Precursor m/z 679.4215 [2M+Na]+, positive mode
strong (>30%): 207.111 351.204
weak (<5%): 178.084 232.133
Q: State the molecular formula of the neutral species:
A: C20H28N2O2
Q: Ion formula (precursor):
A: C40H56N4NaO4+
Q: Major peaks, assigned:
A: 351.204 C20H28N2NaO2+; 207.111 C9H16N2NaO2+; 178.084 C8H13NNaO2+
Q: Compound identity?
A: N,N-diethyl-4-oxo-4-{1-phenyl-2-azaspiro[3.3]heptan-2-yl}butanamide
Q: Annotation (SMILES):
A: CCN(CC)C(=O)CCC(=O)N1CC2(CCC2)C1c1ccccc1
Q: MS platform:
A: Bruker timsTOF Pro 2
Q: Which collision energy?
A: 60 eV
Q: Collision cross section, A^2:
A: 267.3
